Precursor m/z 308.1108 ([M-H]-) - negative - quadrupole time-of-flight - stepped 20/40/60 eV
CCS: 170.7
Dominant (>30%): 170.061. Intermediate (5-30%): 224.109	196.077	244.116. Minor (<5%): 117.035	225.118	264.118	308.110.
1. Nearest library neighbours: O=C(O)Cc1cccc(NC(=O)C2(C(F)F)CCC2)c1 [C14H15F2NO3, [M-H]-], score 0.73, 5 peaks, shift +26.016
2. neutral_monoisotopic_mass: 309.1176
3. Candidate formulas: C16H17F2NO3 (+1.4 ppm), C11H21ClFN5S (-3.1 ppm), C10H19F4NO5 (-6.0 ppm), C14H17ClFN5 (+7.8 ppm); 32 CHNOPSFCl formulas within 10 ppm
4. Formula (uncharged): C16H17F2NO3
5. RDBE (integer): 8
6. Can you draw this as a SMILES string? O=C(O)c1oc2ccccc2c1CN(CC(F)F)C1CCC1
